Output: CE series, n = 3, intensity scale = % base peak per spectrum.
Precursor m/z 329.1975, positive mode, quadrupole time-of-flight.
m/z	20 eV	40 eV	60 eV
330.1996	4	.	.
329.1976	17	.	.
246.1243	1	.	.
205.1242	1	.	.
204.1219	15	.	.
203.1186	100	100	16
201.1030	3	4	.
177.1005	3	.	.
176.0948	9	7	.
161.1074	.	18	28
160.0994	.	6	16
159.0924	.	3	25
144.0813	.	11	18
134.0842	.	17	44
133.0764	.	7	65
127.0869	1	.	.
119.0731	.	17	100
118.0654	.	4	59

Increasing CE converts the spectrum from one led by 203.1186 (C12H15N2O+) to one led by 119.0731 (C8H9N+).
Which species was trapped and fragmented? [M+H]+
Elemental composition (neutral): C18H24N4O2
Identify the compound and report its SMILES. CC(=O)N1CCc2cc(NC(C)c3nc(C(C)(C)C)no3)ccc21
So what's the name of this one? 1-(5-{[1-(3-tert-butyl-1,2,4-oxadiazol-5-yl)ethyl]amino}-2,3-dihydro-1H-indol-1-yl)ethan-1-one
